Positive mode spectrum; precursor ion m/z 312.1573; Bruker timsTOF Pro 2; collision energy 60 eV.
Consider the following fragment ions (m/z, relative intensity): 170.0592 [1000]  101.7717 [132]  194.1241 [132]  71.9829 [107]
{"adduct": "[M+Na]+", "candidate_formulas": "C17H23NO3 (+1.0 ppm), C15H25F2NS (+1.7 ppm), C15H20FN5 (-7.6 ppm), C15H22F3NO (+9.4 ppm); 11 CHNOPSFCl formulas within 10 ppm", "formula": "C17H23NO3", "smiles": "COc1ccc2c(c1)C1(CC1)CN(C(=O)CC(C)OC)C2", "name": "3-methoxy-1-{6'-methoxy-2',3'-dihydro-1'H-spiro[cyclopropane-1,4'-isoquinolin]-2'-yl}butan-1-one"}
